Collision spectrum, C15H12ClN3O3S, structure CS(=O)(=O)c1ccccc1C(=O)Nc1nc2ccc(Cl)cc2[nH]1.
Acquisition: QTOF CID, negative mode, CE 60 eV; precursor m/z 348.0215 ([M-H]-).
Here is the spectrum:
[166.018, 100 "C7H5ClN3-" | 180.997, 37 "C8H5O3S-" | 191.997, 33 "C8H3ClN3O-" | 130.041, 14 "C7H4N3-" | 156.021, 9 "C8H2N3O-" | 192.002, 8 | 63.963, 8 "O2S-" | 108.004, 6 "C6H4S-" | 232.048, 6 | 232.060, 3]
CCS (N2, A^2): 178.2
